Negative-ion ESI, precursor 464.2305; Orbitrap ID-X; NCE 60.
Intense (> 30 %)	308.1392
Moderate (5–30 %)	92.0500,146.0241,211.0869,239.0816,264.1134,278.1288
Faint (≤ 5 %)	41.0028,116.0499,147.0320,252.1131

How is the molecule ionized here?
[M-H]-
Provide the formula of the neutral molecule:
C25H31N5O4
Moieties:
ketone, tertiary amine, urea, benzene ring, pyridine, morpholine
Can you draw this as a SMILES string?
O=C(NCCN1CCOCC1)Nc1ccc(C(=O)C=Cc2cccc(N3CCOCC3)n2)cc1
